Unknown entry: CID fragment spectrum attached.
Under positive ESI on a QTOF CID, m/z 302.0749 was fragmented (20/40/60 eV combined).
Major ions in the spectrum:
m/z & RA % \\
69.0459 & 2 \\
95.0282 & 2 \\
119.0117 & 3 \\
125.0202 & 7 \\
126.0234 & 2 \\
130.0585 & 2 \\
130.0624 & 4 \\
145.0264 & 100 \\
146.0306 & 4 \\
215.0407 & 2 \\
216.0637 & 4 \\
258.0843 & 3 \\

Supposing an [M+H]+ ion, M works out to 302.0749 - 1.0073 = 301.0676 Da.
Elemental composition C12H10F3N3O3 (+0.7 ppm, RDBE 8), picked from 46 formulas within 10 ppm.
Fragment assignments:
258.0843 C11H11F3N3O+, loss of CO2
216.0637 C10H9F3NO+, loss of C2H2N2O2
145.0264 C7H4F3+, loss of C5H7N3O3
130.0624 C4H8N3O2+, loss of C8H3F3O
125.0202 C7H3F2+, loss of C5H8FN3O3
Cleavage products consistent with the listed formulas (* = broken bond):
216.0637 *C(C)NC(=O)Cc1cc(F)c(F)cc1F
145.0264 *Cc1cc(F)c(F)cc1F
130.0624 *NC(C)c1noc(O)n1
Formula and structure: C12H10F3N3O3; CC(NC(=O)Cc1cc(F)c(F)cc1F)c1noc(O)n1
